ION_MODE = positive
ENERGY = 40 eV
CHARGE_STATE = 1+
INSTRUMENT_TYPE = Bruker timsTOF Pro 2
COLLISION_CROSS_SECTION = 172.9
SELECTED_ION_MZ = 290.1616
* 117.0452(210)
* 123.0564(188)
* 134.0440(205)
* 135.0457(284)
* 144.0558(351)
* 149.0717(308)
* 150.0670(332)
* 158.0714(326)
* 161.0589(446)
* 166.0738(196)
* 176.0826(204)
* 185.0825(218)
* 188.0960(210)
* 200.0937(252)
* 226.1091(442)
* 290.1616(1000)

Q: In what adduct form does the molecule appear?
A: [M+H]+
Q: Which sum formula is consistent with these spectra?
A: C14H19N5O2
Q: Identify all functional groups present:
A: methoxy; aniline nitrogen; pyrrolidine; imidazole
Q: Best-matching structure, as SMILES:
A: c1ncc(-n2ccnc2C)nc1N1CC(OC)C(OC)C1
